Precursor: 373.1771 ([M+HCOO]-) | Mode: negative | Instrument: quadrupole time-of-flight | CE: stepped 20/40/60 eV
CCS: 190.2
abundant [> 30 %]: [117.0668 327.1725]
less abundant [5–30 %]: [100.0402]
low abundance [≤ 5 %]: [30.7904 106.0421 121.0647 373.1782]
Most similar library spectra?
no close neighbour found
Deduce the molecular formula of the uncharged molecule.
C19H24N2O3
Unsaturation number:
9
Give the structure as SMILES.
COc1cccc(CC(NC(=O)NCC(C)O)c2ccccc2)c1
What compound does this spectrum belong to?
3-[(2R)-2-hydroxypropyl]-1-[2-(3-methoxyphenyl)-1-phenylethyl]urea
